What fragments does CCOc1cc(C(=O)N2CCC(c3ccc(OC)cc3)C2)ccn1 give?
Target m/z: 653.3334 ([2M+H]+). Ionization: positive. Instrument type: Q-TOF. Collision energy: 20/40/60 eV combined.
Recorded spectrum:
Peak m/z;abundance;assignment
122.0256;3;C6H4NO2+
161.0971;4;C11H13O+
299.1390;24;C17H19N2O3+
327.1709;100;C19H23N2O3+
CCS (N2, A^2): 269.3
